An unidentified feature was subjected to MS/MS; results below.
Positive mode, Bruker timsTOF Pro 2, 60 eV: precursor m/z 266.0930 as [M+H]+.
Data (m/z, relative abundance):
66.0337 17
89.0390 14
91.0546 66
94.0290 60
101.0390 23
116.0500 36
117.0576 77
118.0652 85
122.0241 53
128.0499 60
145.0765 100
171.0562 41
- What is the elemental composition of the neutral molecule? C15H11N3O2
- Compound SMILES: c12ccccc1ncc(NC(=O)c1ccc(O)nc1)c2
